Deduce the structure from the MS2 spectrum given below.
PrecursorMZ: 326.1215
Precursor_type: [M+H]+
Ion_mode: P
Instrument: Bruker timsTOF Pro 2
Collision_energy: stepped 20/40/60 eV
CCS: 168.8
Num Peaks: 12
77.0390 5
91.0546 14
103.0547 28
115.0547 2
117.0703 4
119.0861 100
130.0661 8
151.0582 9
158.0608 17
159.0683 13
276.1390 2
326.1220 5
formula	C19H19NO2S
smiles	Cc1cc(C)cc(CS(=O)Cc2coc(-c3ccccc3)n2)c1
